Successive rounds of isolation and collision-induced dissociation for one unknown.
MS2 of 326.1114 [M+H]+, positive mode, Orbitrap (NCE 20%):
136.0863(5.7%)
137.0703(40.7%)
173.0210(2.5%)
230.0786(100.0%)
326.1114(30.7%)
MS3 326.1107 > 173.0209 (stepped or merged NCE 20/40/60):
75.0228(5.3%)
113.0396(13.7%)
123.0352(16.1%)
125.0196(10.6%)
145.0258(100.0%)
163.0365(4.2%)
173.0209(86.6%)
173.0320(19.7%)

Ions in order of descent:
C15H15F3N3O2+ -(C7H11N3O)-> C8H4F3O+
Neutral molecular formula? C15H14F3N3O2. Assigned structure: O=C(NCCCn1ncccc1=O)c1ccc(C(F)(F)F)cc1.
